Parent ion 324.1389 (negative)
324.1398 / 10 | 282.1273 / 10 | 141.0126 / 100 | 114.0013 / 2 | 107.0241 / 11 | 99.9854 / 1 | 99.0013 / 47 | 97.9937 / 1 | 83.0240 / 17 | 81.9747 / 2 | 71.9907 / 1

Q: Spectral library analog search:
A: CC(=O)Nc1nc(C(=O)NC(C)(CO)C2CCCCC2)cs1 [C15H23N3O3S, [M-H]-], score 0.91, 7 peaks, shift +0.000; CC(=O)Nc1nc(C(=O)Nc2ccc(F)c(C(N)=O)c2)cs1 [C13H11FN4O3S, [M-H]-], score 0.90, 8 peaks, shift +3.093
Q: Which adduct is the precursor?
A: [M-H]-
Q: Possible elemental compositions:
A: C15H23N3O3S (+0.5 ppm), C17H24ClNO3 (+5.2 ppm), C15H26ClF2NS (+5.9 ppm), C12H25Cl2N5O (+7.9 ppm); 37 CHNOPSFCl formulas within 10 ppm
Q: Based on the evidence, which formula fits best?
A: C15H23N3O3S
Q: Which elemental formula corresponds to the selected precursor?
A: C15H22N3O3S-
Q: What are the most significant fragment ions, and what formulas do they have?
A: 282.1273 C13H20N3O2S-, 141.0126 C5H5N2OS-, 99.0013 C3H3N2S-
Q: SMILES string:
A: CC(=O)Nc1nc(C(=O)NC(CCO)C2CCCCC2)cs1
Q: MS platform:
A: Bruker timsTOF Pro 2
Q: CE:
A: 40 eV
Q: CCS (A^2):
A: 185.8
